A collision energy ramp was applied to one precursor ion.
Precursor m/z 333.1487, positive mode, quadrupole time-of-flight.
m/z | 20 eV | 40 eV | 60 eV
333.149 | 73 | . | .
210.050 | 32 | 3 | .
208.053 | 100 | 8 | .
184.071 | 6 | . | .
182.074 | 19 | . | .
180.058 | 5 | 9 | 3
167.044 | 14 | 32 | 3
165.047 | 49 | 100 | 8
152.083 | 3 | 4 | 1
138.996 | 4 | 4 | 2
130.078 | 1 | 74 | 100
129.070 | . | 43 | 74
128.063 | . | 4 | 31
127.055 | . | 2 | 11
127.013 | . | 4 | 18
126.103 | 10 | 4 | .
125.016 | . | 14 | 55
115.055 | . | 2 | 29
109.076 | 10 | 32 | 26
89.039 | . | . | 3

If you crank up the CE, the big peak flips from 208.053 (C11H11ClNO+) to 130.078 (C10H10+).
Adduct	[M+H]+
Fragments	208.053 C11H11ClNO+; 182.074 C10H13ClN+; 165.047 C10H10Cl+; 130.078 C10H10+; 129.070 C10H9+; 128.063 C10H8+; 127.055 C10H7+; 126.103 C6H12N3+
Formula	C17H21ClN4O
Smiles	Cn1cc(CCNC(=O)N2CCCC2c2cccc(Cl)c2)cn1
Name	2-(3-chlorophenyl)-N-[2-(1-methyl-1H-pyrazol-4-yl)ethyl]pyrrolidine-1-carboxamide
